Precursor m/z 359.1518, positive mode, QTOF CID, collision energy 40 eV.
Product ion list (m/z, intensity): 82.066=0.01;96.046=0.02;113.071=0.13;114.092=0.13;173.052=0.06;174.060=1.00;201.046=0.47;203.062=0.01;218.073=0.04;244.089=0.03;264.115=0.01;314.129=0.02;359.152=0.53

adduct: [M+H]+
precursor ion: C18H20FN4O3+
formula: C18H19FN4O3
rdbe: 11
groups: amide; methoxy; benzene ring; pyrrolidine; pyrimidine; aryl fluoride
smiles: c1(-c2ccc(C(=O)N3CCCC3(COC)C(N)=O)c(F)c2)cncnc1
